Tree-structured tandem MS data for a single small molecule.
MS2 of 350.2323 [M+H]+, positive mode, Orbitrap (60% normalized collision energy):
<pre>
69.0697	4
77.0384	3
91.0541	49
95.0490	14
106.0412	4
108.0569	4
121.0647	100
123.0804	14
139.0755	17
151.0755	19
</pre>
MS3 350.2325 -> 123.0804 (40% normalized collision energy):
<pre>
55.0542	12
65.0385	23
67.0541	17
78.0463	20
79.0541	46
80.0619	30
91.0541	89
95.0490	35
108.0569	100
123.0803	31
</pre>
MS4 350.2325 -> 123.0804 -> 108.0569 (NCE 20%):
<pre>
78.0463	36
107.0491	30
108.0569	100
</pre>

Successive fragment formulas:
C20H32NO4+ -(C12H21NO3)-> C8H11O+ -(CH3)-> C7H8O+
1. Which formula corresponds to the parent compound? C20H31NO4
2. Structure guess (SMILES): COc1ccc(OC)c(CN(CCO)C(=O)CC2CCCCCC2)c1
